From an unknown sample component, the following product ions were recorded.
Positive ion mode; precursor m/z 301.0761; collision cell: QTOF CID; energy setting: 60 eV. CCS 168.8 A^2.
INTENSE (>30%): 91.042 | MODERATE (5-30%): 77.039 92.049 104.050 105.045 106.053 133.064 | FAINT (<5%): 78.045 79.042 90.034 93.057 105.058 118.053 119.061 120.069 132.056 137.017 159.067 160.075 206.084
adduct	[M+H]+
formula	C14H12N4O2S
smiles	O=S(=O)(Nc1ncn(-c2ccccc2)n1)c1ccccc1
